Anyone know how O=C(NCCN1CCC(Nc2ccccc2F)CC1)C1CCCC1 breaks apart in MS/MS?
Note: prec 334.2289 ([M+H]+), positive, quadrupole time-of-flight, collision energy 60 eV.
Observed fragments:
strong (>30%): 140.107 [C8H14NO+]
medium (5-30%): 69.070 [C5H9+] 145.040
weak (<5%): 90.034 [C6H4N+] 117.045
